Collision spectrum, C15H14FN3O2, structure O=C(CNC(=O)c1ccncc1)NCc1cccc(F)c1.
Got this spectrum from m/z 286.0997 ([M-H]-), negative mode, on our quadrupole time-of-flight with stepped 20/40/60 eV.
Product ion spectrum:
ion 78.0350: 23 | ion 95.0300: 4 | ion 117.0455: 4 | ion 121.0393: 3 | ion 135.0559: 18 | ion 161.0356: 13 | ion 179.0617: 5 | ion 207.0579: 42 | ion 286.1003: 100
CCS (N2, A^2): 167.1
